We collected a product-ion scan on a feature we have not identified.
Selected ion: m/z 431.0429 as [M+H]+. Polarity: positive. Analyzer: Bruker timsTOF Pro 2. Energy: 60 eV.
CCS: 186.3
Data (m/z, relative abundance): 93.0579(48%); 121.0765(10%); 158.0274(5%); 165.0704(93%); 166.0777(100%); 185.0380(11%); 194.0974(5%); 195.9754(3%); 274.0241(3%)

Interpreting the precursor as [M+H]+ gives M = 431.0429 - 1.0073, i.e. 430.0356 Da.
Elemental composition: C20H19BrN2O2S, +1.3 ppm, RDBE 12.
Major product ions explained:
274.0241 C14H13BrN+, loss of C6H7NO2S
194.0974 C14H12N+, loss of C6H8BrNO2S
185.0380 C7H9N2O2S+, loss of C13H11Br
166.0777 C13H10+, loss of C7H10BrN2O2S
165.0704 C13H9+, loss of C7H11BrN2O2S
158.0274 C6H8NO2S+, loss of C14H12BrN
93.0579 C6H7N+, loss of C14H13BrNO2S
Annotated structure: N-[(2-bromophenyl)(phenyl)methyl]-N,6-dimethylpyridine-3-sulfonamide (C20H19BrN2O2S), Cc1ccc(S(=O)(=O)N(C)C(c2ccccc2)c2ccccc2Br)cn1
